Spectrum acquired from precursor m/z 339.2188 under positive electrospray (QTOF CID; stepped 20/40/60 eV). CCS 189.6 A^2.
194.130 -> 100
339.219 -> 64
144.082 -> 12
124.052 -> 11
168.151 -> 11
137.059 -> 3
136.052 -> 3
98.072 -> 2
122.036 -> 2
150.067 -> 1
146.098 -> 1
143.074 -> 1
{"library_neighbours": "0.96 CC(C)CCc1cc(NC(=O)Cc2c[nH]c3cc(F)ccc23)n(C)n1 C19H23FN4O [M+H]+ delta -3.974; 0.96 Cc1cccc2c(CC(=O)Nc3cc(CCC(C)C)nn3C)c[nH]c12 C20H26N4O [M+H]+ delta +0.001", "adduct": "[M+H]+", "formula": "C20H26N4O", "fragments": "194.130 C10H16N3O+, 168.151 C9H18N3+, 144.082 C10H10N+, 137.059 C6H7N3O+, 124.052 C5H6N3O+", "groups": "amide; benzene ring; indole; pyrazole", "smiles": "Cc1cccc2[nH]cc(CC(=O)Nc3cc(CCC(C)C)nn3C)c12"}
